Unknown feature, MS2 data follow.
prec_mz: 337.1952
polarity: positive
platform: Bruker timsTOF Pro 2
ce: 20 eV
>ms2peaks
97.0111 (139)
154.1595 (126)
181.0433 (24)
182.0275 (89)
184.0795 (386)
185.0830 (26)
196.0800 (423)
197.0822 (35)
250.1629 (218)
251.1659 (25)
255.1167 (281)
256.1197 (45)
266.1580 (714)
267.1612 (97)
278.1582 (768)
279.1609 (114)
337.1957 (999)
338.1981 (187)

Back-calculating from [M+H]+, 337.1952 - 1.0073 yields a neutral mass of 336.1879 Da.
32 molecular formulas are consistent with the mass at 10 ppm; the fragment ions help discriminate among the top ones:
C18H28N2O2S +2.3 ppm, 86%
C10H24N8O5 +2.8 ppm, 82%
C13H29ClN6S +4.8 ppm, 66%
C11H25FN8OS +6.9 ppm, 76%
C10H24N8O5 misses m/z 97.0111; C18H28N2O2S gets it as C5H5S+.
Final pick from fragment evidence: C18H28N2O2S, at +2.3 ppm, RDBE 6.
My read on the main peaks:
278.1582 C16H24NOS+, loss of C2H5NO
266.1580 C15H24NOS+, loss of C3H5NO
255.1167 C12H19N2O2S+, loss of C6H10
250.1629 C15H24NS+, loss of C3H5NO2
196.0800 C10H14NOS+, loss of C8H15NO
184.0795 C9H14NOS+, loss of C9H15NO
97.0111 C5H5S+, loss of C13H24N2O2
Product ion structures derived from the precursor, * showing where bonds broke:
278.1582 *Cc1ccc(C(=O)N(CC(C)C)C2CCCCC2)s1
266.1580 *c1ccc(C(=O)N(CC(C)C)C2CCCCC2)s1
255.1167 *N(CC(C)C)C(=O)c1ccc(CNC(C)=O)s1
196.0800 *Cc1ccc(C(=O)N(*)CC(C)C)s1
This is N-cyclohexyl-5-(acetamidomethyl)-N-(2-methylpropyl)thiophene-2-carboxamide (C18H28N2O2S): CC(=O)NCc1ccc(C(=O)N(CC(C)C)C2CCCCC2)s1
